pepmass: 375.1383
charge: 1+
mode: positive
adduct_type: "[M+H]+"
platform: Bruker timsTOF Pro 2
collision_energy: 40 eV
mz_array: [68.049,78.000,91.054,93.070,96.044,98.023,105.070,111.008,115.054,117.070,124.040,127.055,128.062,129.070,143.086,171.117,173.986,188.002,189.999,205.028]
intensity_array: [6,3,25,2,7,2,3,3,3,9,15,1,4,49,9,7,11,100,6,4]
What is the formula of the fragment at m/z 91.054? C7H7+. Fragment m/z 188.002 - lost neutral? C13H17N. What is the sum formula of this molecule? C19H22N2O4S. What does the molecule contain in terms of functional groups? amide, sulfonamide, benzene ring, furan. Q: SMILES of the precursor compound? c1cc(S(=O)(=O)NC)oc1C(=O)N1CC2CCCCC21c1ccccc1. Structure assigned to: N-methyl-5-{6-phenyl-7-azabicyclo[4.2.0]octane-7-carbonyl}furan-2-sulfonamide.
